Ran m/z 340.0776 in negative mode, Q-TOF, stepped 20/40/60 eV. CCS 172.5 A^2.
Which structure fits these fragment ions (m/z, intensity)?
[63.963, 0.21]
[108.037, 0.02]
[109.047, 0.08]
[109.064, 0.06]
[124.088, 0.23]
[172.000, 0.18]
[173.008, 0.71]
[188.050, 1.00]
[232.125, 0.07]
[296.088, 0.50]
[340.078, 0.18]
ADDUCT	[M-H]-
NEUTRAL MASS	341.0846
PRECURSOR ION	C14H15FN3O4S-
FRAGMENTS	296.088 C13H15FN3O2S-, 188.050 C6H10N3O2S-, 173.008 C7H6FO2S-
NEUTRAL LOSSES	CO2 (carbon dioxide) to 296.088
FORMULA	C14H16FN3O4S
RDBE	8
GROUPS	carboxylic acid, aniline nitrogen, sulfonamide, benzene ring, pyrazole, aryl fluoride
SMILES	CCc1nn(C)cc1NS(=O)(=O)c1cc(F)c(C)c(C(=O)O)c1
